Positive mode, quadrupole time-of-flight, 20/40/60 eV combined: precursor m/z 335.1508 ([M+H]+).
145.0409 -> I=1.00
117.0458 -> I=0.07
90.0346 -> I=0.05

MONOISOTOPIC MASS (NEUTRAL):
334.1430
Empirical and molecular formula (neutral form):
C19H18N4O2
Putative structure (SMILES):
CN(C(=O)c1cnn2ccccc12)C1CCN(c2ccccc2)C1=O
